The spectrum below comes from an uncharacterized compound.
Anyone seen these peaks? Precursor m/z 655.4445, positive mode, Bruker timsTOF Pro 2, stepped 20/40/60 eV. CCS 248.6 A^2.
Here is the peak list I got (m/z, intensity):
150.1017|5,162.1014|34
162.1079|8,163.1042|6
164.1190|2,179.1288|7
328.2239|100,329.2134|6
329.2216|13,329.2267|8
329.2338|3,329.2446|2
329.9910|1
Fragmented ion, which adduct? [2M+H]+
State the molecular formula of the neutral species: C17H25N7
Enter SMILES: CCc1nc2n(n1)CC(NCc1cnc(N3CCCC3)nc1)CC2
